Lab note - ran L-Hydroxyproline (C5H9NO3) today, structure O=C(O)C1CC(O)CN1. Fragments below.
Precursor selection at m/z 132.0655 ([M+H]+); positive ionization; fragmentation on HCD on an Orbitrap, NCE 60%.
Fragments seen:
S (>30%): 68.0492 [C4H6N+] | M (5-30%): 41.0384 [C3H5+] / 58.0649 [C3H8N+] / 86.0597 [C4H8NO+]
